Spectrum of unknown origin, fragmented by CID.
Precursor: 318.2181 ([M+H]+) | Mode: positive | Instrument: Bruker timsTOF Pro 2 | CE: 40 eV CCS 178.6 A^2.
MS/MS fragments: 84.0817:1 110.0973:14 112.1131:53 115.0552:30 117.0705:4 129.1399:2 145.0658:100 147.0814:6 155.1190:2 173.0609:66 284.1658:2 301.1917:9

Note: [M+H]+ assumed; M = 318.2181 - 1.0073 = 317.2108 Da.
10 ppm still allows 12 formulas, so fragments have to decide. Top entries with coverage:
C11H27N9S -0.6 ppm, 52%
C18H27N3O2 +1.6 ppm, 99%
C8H25F2N9O2 +2.8 ppm, 61%
C13H28ClN7 +4.3 ppm, 87%
C13H25F2N7 -9.9 ppm, 62%
The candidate C18H27N3O2 wins on explained fragment intensity; error +1.6 ppm, RDBE 7.
Peak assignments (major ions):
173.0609 C11H9O2+, loss of C7H19N3
145.0658 C10H9O+, loss of C8H19N3O
115.0552 C9H7+, loss of C9H21N3O2
112.1131 C7H14N+, loss of C11H14N2O2
110.0973 C7H12N+, loss of C11H16N2O2
Here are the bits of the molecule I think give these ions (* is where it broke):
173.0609 *C(=O)C1(*)CCc2c(OC)cccc21
145.0658 *C1(*)CCc2c(OC)cccc21
112.1131 *CC1(C)CCNCC1
110.0973 *CC1(C)CCNCC1
It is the C18H27N3O2 compound drawn as COc1cccc2c1CCC2(N)C(=O)NCC1(C)CCNCC1.
